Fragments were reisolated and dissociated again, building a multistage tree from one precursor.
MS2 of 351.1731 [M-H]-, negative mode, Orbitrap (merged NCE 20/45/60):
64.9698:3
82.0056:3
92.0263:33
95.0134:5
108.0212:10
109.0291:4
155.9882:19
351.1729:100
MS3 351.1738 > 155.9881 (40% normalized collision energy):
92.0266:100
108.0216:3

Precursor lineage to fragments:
C18H27N2O3S- -(C12H23N2)-> C6H4O3S-
FORMULA	C18H28N2O3S
CLASS	Benzenoids > Benzene and substituted derivatives > Benzenesulfonamides
SMILES	CC1CCN(CCC2CCCN2S(=O)(=O)c2cccc(O)c2)CC1
